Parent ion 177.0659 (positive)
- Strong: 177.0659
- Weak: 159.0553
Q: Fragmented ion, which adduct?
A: [M+H]+
Q: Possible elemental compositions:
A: C9H8N2O2 (+0.3 ppm)
Q: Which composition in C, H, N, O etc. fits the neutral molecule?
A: C9H8N2O2
Q: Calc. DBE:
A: 7
Q: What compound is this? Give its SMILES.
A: Cn1cnc2c(C(=O)O)cccc21
Q: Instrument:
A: Orbitrap ID-X
Q: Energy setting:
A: NCE 20%
